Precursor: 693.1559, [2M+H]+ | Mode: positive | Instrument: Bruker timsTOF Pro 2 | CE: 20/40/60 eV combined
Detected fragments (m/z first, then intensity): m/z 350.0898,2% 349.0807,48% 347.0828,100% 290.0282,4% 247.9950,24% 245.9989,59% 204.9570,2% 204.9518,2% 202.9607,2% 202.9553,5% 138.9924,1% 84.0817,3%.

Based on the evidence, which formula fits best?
C14H19ClN2O4S
Major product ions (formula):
245.9989 C9H9ClNO3S+
Which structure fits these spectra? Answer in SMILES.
CC1CN(C(=O)c2cc(S(=O)(=O)N(C)C)ccc2Cl)CCO1
Library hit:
4-chloro-N,N-dimethyl-3-(2-methylmorpholine-4-carbonyl)benzene-1-sulfonamide
